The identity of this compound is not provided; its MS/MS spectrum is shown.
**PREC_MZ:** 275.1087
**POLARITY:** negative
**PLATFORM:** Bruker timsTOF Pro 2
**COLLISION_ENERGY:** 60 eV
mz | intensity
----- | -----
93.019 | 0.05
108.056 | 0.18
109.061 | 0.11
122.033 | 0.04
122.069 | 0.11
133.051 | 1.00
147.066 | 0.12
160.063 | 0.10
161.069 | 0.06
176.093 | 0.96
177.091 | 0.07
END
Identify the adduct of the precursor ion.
[M-H]-
What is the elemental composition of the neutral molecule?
C12H16N6S
Enter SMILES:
Cn1c(CNc2nc(C3CC3)ns2)nnc1C1CC1
